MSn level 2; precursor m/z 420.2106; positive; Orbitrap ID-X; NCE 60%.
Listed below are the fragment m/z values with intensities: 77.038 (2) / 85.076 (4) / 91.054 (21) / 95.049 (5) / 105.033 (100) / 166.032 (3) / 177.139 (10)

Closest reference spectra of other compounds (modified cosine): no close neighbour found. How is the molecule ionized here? [M+H]+. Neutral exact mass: 419.2031. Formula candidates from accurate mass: C25H29N3OS (+0.5 ppm), C17H25N9O4 (+0.9 ppm), C24H31ClFNO2 (+1.4 ppm), C12H25F4N9O3 (+4.0 ppm); 56 CHNOPSFCl formulas within 5 ppm. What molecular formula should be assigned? C25H29N3OS. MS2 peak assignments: 177.139 C11H17N2+, 105.033 C7H5O+, 91.054 C7H7+, 85.076 C4H9N2+. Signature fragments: 105.033 = benzoyl; 91.054 = benzyl/tropylium; 77.038 = phenyl. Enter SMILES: CCc1cc(CN2CCN(Cc3ccccc3)CC2)c(NC(=O)c2ccccc2)s1.
